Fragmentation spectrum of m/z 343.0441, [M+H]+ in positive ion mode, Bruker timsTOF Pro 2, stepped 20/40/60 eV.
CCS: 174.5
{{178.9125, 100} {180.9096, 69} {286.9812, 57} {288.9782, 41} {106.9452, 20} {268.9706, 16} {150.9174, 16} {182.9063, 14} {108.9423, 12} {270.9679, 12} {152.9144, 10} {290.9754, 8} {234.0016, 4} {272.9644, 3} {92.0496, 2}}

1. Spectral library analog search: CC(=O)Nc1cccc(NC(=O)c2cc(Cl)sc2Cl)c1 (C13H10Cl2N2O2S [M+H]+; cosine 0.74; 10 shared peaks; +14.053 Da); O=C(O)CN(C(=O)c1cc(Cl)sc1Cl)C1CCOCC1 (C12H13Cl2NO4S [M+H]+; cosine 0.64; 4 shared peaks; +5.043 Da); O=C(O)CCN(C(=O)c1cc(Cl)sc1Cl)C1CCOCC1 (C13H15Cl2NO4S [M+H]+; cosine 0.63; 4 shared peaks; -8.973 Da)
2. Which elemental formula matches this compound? C15H16Cl2N2OS
3. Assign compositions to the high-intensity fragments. 286.9812 C11H9Cl2N2OS+, 268.9706 C11H7Cl2N2S+, 178.9125 C5HCl2OS+, 150.9174 C4HCl2S+
4. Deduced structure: CC(C)(C)Nc1ccccc1NC(=O)c1cc(Cl)sc1Cl
